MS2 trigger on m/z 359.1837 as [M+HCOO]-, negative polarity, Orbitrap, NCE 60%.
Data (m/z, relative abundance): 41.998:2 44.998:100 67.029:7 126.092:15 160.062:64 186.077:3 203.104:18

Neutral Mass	314.1855
Precursor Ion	C17H23N6O3-
Formula	C16H22N6O
Smiles	O=C(NCCNc1ccc(-n2cccn2)nn1)C1CCCCC1
